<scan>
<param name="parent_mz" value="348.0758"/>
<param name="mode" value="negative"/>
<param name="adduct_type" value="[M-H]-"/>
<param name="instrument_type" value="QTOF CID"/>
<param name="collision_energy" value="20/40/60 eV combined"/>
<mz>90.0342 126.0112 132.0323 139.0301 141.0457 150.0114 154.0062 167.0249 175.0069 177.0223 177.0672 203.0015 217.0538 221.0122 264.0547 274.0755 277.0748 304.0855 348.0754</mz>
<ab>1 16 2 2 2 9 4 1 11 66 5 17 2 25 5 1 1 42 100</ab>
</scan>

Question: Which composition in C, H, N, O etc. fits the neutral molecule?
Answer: C16H16ClN3O4
Question: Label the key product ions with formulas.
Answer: 304.0855 C15H15ClN3O2-; 264.0547 C12H11ClN3O2-; 203.0015 C10H4ClN2O-; 177.0672 C9H9N2O2-; 177.0223 C9H6ClN2-; 175.0069 C9H4ClN2-
Question: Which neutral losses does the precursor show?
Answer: CO2 (carbon dioxide) to 304.0855
Question: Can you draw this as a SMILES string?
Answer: O=C(O)CC1CN(C(=O)c2cnn(-c3cccc(Cl)c3)c2)CCO1
